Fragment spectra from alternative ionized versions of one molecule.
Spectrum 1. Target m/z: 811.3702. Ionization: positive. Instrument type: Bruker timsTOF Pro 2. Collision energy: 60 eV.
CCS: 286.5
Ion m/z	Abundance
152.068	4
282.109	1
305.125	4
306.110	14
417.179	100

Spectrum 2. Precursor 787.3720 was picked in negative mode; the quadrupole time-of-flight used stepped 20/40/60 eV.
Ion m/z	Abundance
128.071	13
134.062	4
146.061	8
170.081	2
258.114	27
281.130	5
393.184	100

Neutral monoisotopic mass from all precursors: 394.1905 from 811.3702 as [2M+Na]+, 394.1896 from 787.3720 as [2M-H]-.
Q: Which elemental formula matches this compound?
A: C23H26N2O4
Q: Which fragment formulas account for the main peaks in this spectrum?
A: from the [2M+Na]+ precursor, 417.179 C23H26N2NaO4+; 306.110 C17H17NNaO3+; 305.125 C17H18N2NaO2+; 152.068 C6H11NNaO2+
Q: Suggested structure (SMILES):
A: c1(C(CC(=O)NC2(CC(=O)O)CCC2)NC(=O)c2ccc(C)cc2)ccccc1
